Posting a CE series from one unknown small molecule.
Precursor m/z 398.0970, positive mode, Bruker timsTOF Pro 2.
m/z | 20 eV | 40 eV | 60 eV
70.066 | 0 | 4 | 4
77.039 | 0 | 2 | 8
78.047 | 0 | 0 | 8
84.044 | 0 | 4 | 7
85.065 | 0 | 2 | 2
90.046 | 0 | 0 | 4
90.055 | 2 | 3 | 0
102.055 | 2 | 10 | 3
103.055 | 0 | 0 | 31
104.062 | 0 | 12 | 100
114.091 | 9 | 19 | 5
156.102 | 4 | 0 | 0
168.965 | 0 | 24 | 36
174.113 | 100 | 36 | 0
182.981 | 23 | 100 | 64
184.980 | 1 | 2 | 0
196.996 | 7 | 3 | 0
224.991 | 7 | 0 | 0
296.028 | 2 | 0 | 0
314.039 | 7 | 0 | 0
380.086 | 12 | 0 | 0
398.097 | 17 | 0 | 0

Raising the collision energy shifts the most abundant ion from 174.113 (C8H16NO3+) to 104.062 (C8H8+).
{"adduct": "[M+H]+", "fragments": "380.086 C18H23BrNO3+, 182.981 C8H8Br+, 174.113 C8H16NO3+, 168.965 C7H6Br+, 114.091 C6H12NO+, 104.062 C8H8+, 103.055 C8H7+, 102.055 C4H8NO2+", "formula": "C18H24BrNO4", "smiles": "CC(CC(=O)N(CCC(=O)O)C1CCOCC1)c1ccccc1Br"}
